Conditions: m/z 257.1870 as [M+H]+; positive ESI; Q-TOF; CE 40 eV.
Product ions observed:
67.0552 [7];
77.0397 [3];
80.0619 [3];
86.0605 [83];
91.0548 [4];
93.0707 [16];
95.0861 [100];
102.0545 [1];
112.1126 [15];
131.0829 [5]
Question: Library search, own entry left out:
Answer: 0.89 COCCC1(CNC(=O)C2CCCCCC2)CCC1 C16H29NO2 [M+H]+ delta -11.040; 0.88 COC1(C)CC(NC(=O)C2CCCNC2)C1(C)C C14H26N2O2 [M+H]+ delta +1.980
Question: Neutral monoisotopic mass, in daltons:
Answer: 256.1787
Question: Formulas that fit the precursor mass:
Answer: C13H24N2O3 (+4.0 ppm), C11H21FN6 (-5.7 ppm), C13H24F4 (-6.6 ppm)
Question: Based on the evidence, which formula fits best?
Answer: C13H24N2O3
Question: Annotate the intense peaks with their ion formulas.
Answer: 131.0829 C5H11N2O2+; 112.1126 C7H14N+; 95.0861 C7H11+; 93.0707 C7H9+; 91.0548 C7H7+; 86.0605 C4H8NO+; 80.0619 C6H8+; 67.0552 C5H7+
Question: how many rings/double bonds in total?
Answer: 3
Question: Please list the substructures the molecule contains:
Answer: amide, methoxy, secondary amine, morpholine
Question: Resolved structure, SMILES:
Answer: COC1(C)CC(NC(=O)C2CNCCO2)C1(C)C
